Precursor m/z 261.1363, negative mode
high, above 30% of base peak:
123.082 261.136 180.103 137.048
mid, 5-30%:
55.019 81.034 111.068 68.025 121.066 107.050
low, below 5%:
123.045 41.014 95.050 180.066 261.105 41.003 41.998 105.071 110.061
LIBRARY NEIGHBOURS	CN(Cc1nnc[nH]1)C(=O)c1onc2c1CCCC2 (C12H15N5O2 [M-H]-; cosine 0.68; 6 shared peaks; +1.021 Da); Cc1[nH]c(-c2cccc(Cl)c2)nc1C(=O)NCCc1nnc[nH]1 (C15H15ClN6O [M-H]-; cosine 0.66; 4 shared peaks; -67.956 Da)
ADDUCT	[M-H]-
NEUTRAL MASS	262.1430
FORMULA	C13H18N4O2
SMILES	Cc1oc(C(C)C)cc1C(=O)N(C)Cc1ncn[nH]1
INSTRUMENT	Orbitrap ID-X, MSn scans merged into one pseudo-MS2
COLLISION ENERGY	merged NCE 20/30/40/60
